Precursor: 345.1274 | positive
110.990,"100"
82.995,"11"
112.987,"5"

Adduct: [M+H]+
Formula: C18H20N2O3S
Fragments: 110.990 C5H3OS+, 82.995 C4H3S+
Smiles: CN(C(=O)c1cccs1)c1ccccc1C(=O)NC1CCOCC1
Instrument: Bruker timsTOF Pro 2
Collision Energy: 60 eV
Ccs: 181.9
